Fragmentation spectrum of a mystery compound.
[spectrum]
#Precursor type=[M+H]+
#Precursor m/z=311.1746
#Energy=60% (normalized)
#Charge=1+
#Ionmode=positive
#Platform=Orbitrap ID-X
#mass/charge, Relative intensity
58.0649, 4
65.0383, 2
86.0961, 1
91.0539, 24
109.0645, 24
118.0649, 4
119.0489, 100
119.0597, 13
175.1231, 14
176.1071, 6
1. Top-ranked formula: C19H22N2O2
2. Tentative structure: Cc1cccc(C(=O)NCC(C)NC(=O)c2cccc(C)c2)c1
